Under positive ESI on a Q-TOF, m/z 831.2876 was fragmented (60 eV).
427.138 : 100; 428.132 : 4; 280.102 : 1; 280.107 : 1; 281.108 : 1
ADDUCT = [2M+Na]+
NEUTRAL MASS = 404.1485
FORMULA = C22H20N4O4
SMILES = Cc1c(NC(=O)CCN2C(=O)c3ccccc3C2=O)c(=O)n(-c2ccccc2)n1C
